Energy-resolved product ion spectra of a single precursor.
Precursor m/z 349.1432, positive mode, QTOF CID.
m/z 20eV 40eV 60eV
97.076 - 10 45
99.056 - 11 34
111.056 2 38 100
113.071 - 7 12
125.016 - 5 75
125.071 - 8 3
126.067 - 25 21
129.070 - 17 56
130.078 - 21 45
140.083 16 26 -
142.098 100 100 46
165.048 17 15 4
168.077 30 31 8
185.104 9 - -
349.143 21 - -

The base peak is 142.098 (C6H12N3O+) when the collision energy is low and 111.056 (C5H7N2O+) when it is high.
ADDUCT: [M+H]+
FRAGMENTS: 168.077 C7H10N3O2+, 165.048 C10H10Cl+, 142.098 C6H12N3O+, 140.083 C6H10N3O+, 130.078 C10H10+, 129.070 C10H9+, 126.067 C5H8N3O+, 125.016 C7H6Cl+
FORMULA: C17H21ClN4O2
SMILES: O=C(NC1CC(c2ccc(Cl)cc2)C1)N1CCN2C(=O)NCC2C1
NAME: 3-oxo-N-[(1r,3r)-3-(4-chlorophenyl)cyclobutyl]-octahydroimidazo[1,5-a]pyrazine-7-carboxamide
